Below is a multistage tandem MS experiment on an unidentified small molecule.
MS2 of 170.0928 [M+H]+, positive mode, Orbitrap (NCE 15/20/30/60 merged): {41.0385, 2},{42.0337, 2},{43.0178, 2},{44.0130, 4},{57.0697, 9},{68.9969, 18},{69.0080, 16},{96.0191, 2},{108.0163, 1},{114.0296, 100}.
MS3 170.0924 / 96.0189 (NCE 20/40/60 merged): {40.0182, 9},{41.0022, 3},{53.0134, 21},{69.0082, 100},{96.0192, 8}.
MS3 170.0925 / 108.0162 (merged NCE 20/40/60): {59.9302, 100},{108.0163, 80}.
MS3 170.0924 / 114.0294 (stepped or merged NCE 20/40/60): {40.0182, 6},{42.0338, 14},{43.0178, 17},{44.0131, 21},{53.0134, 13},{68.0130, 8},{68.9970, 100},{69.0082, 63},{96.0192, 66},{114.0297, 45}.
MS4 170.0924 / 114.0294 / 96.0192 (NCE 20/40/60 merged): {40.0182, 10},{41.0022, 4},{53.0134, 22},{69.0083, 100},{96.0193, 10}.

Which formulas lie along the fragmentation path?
C7H12N3O2+, minus C4H10O gives C3H2N3O+
C7H12N3O2+, minus C4H8 gives C3H4N3O2+, minus H2O gives C3H2N3O+
Determine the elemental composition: C7H11N3O2. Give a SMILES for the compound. CC(C)(C)n1cc(C(=O)O)nn1.
